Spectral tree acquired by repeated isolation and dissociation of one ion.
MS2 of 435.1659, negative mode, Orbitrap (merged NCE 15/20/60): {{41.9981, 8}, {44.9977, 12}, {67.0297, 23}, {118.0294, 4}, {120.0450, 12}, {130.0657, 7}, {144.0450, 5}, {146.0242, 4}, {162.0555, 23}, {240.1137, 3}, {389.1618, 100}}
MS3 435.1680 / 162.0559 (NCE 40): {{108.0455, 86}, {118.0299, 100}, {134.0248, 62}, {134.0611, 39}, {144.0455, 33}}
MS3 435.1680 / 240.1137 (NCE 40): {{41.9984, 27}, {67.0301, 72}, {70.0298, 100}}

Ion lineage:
C23H23N4O5-, minus C14H15N3O3 gives C9H8NO2-
PRECURSOR_TYPE: [M+HCOO]-. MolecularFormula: C22H22N4O3. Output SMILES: CC1Oc2ccccc2N(CC(=O)NCc2ccccc2Cn2ccnc2)C1=O.
